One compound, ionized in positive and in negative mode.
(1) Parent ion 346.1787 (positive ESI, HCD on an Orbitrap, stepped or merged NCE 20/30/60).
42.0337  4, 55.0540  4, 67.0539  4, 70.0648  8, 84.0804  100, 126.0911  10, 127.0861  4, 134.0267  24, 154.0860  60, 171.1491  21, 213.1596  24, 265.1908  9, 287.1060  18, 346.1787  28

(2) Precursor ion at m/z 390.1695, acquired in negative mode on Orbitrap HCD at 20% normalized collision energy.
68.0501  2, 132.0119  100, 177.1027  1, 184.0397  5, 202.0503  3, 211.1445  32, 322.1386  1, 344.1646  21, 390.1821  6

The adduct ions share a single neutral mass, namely 345.1714 from 346.1787 as [M+H]+; 345.1713 from 390.1695 as [M+HCOO]-.
{"formula": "C15H27N3O4S", "fragments": "from the [M+H]+ precursor, 213.1596 C11H21N2O2+; 171.1491 C9H19N2O+; 154.0860 C8H12NO2+; 134.0267 C4H8NO2S+; 84.0804 C5H10N+", "smiles": "CC(C)N1C(=O)CN(C(=O)CC2(C)CCS(=O)(=O)N2)CC1(C)C"}
